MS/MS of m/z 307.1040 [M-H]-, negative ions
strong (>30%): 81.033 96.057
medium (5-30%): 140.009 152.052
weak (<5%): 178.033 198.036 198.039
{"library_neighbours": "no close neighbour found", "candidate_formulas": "C14H17FN4OS (+1.8 ppm), C12H22FN2O2PS (-3.5 ppm), C14H20N4S2 (-5.4 ppm), C16H18ClFN2O (+6.8 ppm); 43 CHNOPSFCl formulas within 10 ppm", "formula": "C14H17FN4OS", "fragments": "152.052 C8H7FNO-, 140.009 C7H5FS-, 96.057 C4H6N3-", "groups": "amide, thioether, benzene ring, aryl fluoride", "smiles": "CSCc1cc(C(=O)NCCc2nncn2C)ccc1F", "name": "4-fluoro-N-[2-(4-methyl-4H-1,2,4-triazol-3-yl)ethyl]-3-[(methylsulfanyl)methyl]benzamide", "instrument": "Bruker timsTOF Pro 2", "collision_energy": "40 eV", "ccs": "176.3"}
